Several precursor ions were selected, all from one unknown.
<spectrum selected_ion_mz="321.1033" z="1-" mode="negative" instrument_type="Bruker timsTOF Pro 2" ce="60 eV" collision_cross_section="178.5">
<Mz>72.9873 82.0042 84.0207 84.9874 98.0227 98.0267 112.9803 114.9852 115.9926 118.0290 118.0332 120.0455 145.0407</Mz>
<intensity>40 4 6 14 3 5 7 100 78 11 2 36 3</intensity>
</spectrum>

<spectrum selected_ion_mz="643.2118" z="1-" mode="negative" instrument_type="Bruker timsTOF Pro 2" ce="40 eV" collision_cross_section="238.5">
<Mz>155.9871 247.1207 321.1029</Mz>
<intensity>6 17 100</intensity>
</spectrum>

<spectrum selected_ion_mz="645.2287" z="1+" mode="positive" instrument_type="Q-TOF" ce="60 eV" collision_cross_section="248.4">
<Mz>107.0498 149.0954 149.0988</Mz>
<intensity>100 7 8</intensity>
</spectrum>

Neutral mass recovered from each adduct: 322.1106 from 321.1033 as [M-H]-; 322.1095 from 643.2118 as [2M-H]-; 322.1107 from 645.2287 as [2M+H]+.
1. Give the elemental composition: C14H18N4O3S
2. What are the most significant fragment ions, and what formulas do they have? from the [2M-H]- precursor, 321.1029 C14H17N4O3S-; 155.9871 C4H2N3O2S-
3. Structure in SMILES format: CC(C)Oc1ccc(CNC(=O)CSc2n[nH]c(=O)[nH]2)cc1
4. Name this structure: 2-[(5-oxo-4,5-dihydro-1H-1,2,4-triazol-3-yl)sulfanyl]-N-{[4-(propan-2-yloxy)phenyl]methyl}acetamide
